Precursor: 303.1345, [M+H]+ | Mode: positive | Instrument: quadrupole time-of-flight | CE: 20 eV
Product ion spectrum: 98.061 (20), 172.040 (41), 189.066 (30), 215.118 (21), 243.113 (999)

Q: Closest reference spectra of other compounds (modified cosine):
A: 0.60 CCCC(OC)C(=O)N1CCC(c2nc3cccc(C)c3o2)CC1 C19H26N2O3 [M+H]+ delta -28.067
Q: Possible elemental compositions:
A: C16H24ClFS (+0.3 ppm), C16H18N2O4 (+1.9 ppm), C13H19FN2O5 (-1.9 ppm), C10H19N6O3P (+5.3 ppm); 41 CHNOPSFCl formulas within 10 ppm
Q: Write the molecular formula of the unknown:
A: C16H18N2O4
Q: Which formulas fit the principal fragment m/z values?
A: 243.113 C14H15N2O2+; 172.040 C10H6NO2+
Q: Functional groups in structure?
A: ester, amide, methoxy, benzene ring
Q: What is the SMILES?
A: CCC(C)(NC(=O)c1cc(-c2ccccc2)on1)C(=O)OC
